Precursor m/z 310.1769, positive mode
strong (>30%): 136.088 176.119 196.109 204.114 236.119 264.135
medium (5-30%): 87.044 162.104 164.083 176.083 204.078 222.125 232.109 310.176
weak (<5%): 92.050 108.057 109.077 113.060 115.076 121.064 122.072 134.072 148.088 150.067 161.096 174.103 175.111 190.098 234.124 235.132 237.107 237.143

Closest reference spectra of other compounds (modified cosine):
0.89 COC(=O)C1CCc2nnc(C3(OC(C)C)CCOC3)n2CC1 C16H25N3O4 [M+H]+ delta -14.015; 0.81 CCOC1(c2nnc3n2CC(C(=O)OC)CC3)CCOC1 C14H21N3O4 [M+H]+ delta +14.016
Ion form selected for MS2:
[M+H]+
How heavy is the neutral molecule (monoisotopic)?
309.1689
Best-fit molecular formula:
C15H23N3O4
Fragment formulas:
204.114 C11H14N3O+, 196.109 C9H14N3O2+, 136.088 C7H10N3+
Anyone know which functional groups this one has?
ester, methoxy
Inferred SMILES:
n1nc(C2(OCC)CCOC2)n2c1CCC(C(=O)OC)CC2
Instrument:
Bruker timsTOF Pro 2
CE:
40 eV
Collision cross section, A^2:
169.9
